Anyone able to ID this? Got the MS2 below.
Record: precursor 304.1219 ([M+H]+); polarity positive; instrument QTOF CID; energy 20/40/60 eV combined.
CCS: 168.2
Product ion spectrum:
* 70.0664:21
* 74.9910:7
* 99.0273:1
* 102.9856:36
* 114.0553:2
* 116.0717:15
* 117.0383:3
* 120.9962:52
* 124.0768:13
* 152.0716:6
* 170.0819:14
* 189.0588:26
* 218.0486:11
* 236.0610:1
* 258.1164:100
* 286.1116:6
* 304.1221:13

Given [M+H]+, one obtains M = 304.1219 - 1.0073 = 303.1146 Da.
Filtering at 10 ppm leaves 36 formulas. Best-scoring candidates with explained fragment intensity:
C12H19FN3O3P -0.6 ppm, 73%
C11H15F2N5O3 +1.1 ppm, 57%
C13H19ClFN3O2 -1.2 ppm, 65%
C13H21NO5S +1.9 ppm, 80%
Most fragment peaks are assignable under C13H21NO5S, so it is kept (+1.9 ppm, RDBE 4).
So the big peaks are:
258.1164 C12H20NO3S+, loss of formic acid (or H2O + CO) (CH2O2)
189.0588 C8H13O3S+, loss of C5H9NO2
170.0819 C8H12NO3+, loss of C5H10O2S
120.9962 C3H5O3S+, loss of C10H17NO2
116.0717 C5H10NO2+, loss of C8H12O3S
102.9856 C3H3O2S+, loss of C10H19NO3
70.0664 C4H8N+, loss of C9H14O5S; pyrrolinium (proline/pyrrolidine immonium)
Parts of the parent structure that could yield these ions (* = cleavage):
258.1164 *C1CCCN1C(=O)CCS(=O)(=O)C1CCCC1
189.0588 *C(=O)CCS(=O)(=O)C1CCCC1
170.0819 *CCC(=O)N1CCCC1C(=O)O
120.9962 *C(=O)CCS(*)(=O)=O
We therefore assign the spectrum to O=C(O)C1CCCN1C(=O)CCS(=O)(=O)C1CCCC1, a compound of formula C13H21NO5S.
